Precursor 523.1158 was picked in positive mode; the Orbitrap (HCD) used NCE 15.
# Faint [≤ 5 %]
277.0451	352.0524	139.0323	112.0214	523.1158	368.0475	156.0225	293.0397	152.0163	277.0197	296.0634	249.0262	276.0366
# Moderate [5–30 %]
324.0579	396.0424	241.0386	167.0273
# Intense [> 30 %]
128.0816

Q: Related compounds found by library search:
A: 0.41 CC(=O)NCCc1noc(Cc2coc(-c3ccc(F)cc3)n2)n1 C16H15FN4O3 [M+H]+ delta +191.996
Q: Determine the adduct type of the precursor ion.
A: [M+H]+
Q: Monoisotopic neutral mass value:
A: 522.1104
Q: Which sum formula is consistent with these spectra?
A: C19H22N8O6S2
Q: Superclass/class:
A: Beta lactams
Q: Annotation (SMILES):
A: CON=C(C(=O)NC1C(=O)N2C(C(=O)O)=C(Cn3ccc(=N)n3CCO)CSC12)c1csc(N)n1
Q: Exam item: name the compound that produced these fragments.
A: cefoselisum
